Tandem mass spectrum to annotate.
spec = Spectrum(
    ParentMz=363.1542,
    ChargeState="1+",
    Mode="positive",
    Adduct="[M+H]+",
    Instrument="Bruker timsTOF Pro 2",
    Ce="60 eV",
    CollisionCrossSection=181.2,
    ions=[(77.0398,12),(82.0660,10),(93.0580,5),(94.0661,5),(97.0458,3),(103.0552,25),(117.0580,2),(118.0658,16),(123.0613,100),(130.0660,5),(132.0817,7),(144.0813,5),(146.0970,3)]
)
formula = C19H23FN2O2S
smiles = c1cc(C)cc(F)c1CS(=O)(=O)N1CCC(Cc2cccnc2)CC1
name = 3-({1-[(2-fluoro-4-methylphenyl)methanesulfonyl]piperidin-4-yl}methyl)pyridine
